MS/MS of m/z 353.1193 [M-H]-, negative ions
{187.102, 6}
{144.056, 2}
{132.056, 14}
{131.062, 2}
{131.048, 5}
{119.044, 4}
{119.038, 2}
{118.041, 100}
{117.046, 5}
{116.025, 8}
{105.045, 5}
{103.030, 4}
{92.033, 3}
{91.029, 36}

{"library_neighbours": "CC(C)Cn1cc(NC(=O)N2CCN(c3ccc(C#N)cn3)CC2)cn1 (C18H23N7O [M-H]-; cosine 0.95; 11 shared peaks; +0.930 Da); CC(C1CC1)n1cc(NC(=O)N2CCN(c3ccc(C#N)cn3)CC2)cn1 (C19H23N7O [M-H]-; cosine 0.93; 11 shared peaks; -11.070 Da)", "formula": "C17H18N6OS", "fragments": "132.056 C7H6N3-, 118.041 C6H4N3-, 117.046 C7H5N2-, 116.025 C6H2N3-, 105.045 C6H5N2-, 103.030 C6H3N2-, 91.029 C5H3N2-", "groups": "nitrile, urea, pyridine, piperazine, thiazole", "smiles": "N#Cc1ccc(N2CCN(C(=O)Nc3nc(C4CC4)cs3)CC2)nc1", "instrument": "Bruker timsTOF Pro 2", "collision_energy": "60 eV", "ccs": "206.7"}
